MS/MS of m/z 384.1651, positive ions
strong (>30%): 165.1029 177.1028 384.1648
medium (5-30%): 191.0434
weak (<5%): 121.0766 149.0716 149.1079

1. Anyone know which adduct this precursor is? [M+H]+
2. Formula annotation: C17H20F3N5O2
3. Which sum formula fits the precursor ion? C17H21F3N5O2+
4. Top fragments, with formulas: 191.0434 C7H6F3N2O+; 177.1028 C10H13N2O+
5. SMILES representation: O=C(NCc1cccnc1N1CCOCC1)c1cnn(CCC(F)(F)F)c1
6. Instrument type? Bruker timsTOF Pro 2
7. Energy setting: 20 eV
8. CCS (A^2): 192.6
